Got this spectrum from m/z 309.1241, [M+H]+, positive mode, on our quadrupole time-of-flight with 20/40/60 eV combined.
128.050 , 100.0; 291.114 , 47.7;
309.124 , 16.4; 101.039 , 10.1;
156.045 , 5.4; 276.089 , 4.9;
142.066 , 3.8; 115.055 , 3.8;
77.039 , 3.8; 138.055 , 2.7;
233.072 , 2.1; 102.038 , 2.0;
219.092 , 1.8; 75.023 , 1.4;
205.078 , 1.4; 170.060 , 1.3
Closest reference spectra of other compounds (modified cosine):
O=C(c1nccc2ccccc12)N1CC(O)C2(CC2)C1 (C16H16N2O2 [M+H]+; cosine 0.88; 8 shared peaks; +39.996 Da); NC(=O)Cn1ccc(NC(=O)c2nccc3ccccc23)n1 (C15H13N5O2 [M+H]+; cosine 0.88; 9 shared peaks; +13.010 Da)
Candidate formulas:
C10H18ClFN6O2 (+1.4 ppm), C18H16N2O3 (+2.4 ppm), C10H20F4N2O2S (-4.3 ppm), C13H16F4N2O2 (+6.6 ppm); 43 CHNOPSFCl formulas within 10 ppm
Provide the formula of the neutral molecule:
C18H16N2O3
Q: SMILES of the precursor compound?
COc1ccc(NC(=O)c2nccc3ccccc23)c(OC)c1
